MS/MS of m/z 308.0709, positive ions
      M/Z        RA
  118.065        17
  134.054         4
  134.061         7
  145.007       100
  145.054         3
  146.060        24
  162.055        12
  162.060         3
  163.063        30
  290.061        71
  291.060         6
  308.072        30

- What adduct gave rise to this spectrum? [M+H-H2O]+
- What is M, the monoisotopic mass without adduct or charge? 325.0732
- Formulas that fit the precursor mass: C10H13F6NO4 (-2.1 ppm), C13H15N3O5S (+2.9 ppm), C16H11F4NO2 (+4.9 ppm); 76 CHNOPSFCl formulas within 10 ppm
- So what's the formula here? C13H15N3O5S
- Which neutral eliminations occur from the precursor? H2O (water) to 290.061
- Which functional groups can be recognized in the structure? carboxylic acid, alcohol, aniline nitrogen, sulfonamide, benzene ring, pyrazole
- SMILES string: Cc1[nH]ncc1S(=O)(=O)N(CCO)c1ccccc1C(=O)O
- Instrument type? Bruker timsTOF Pro 2
- Energy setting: 20 eV
- Collision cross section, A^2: 163.4
